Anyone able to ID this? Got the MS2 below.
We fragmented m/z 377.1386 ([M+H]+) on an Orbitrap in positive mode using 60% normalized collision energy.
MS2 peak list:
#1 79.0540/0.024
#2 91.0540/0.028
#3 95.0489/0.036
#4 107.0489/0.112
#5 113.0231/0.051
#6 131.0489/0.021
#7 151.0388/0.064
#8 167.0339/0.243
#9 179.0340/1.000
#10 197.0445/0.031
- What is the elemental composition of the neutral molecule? C23H20O5
- Detected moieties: ketone, phenol, methoxy, benzene ring
- Which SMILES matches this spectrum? COc1cc(O)c(Cc2ccccc2O)c(O)c1C(=O)C=Cc1ccccc1
- Compound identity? 2',4'-dihydroxy-3'-(2-hydroxy benzyl)-6'-methoxy chalcone
